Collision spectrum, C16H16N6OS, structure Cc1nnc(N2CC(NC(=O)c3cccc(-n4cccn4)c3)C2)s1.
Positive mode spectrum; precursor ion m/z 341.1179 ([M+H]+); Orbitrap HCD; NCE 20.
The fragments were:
strong (>30%): 341.117 [C16H17N6OS+]
medium (5-30%): 154.043 [C6H8N3S+] 171.055 [C10H7N2O+]
weak (<5%): 226.097 [C13H12N3O+]
